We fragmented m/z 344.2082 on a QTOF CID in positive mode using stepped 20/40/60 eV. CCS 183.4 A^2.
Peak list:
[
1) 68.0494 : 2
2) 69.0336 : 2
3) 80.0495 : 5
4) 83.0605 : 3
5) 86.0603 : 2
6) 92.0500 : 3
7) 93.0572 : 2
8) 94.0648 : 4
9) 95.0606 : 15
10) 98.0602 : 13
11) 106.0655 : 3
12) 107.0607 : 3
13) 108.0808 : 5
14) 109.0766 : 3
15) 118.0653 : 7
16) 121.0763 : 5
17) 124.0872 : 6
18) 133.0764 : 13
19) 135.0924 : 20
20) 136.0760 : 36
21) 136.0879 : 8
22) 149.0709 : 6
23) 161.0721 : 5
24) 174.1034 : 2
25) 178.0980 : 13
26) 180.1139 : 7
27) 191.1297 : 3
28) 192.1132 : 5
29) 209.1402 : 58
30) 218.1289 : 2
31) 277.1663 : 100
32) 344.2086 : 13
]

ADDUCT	[M+H]+
FORMULA	C18H25N5O2
SMILES	CNC(=O)C1CN(C(=O)CCCn2cccc2)CC1c1cnn(C)c1
